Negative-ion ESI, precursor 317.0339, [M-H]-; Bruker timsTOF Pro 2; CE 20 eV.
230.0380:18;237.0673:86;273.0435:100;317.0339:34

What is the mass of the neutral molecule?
318.0407
Suggest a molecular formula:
C15H11ClN2O4
Which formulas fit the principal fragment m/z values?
273.0435 C14H10ClN2O2-, 237.0673 C14H9N2O2-, 230.0380 C13H9ClNO-
Losses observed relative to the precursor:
CO2 (carbon dioxide) to 273.0435
Molecular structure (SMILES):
NC(=O)c1cccc(C(=O)Nc2ccc(Cl)c(C(=O)O)c2)c1
What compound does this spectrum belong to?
5-(3-carbamoylbenzamido)-2-chlorobenzoic acid
